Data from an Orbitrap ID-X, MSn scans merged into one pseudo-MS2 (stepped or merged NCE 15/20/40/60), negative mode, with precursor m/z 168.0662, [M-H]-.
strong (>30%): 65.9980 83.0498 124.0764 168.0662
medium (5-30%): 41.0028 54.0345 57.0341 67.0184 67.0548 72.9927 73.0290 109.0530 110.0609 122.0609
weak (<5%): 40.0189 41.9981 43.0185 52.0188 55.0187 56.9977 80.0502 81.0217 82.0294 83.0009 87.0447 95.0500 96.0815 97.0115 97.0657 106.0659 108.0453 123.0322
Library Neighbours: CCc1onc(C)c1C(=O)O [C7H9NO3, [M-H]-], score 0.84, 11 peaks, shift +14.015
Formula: C8H11NO3
Precursor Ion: C8H10NO3-
Smiles: o1nc(C)c(C(=O)O)c1C(C)C
